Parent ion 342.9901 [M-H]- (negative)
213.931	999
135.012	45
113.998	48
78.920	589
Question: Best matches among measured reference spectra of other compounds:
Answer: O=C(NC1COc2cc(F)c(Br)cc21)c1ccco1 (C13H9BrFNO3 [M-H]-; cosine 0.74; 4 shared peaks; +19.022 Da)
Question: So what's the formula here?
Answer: C13H11BrF2N2O2
Question: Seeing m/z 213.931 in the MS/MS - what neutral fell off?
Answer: C6H8FNO
Question: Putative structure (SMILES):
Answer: Cc1noc(C)c1CC(=O)Nc1cc(Br)c(F)cc1F
Question: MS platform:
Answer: Bruker timsTOF Pro 2
Question: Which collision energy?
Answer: 40 eV
Question: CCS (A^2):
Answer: 166.2
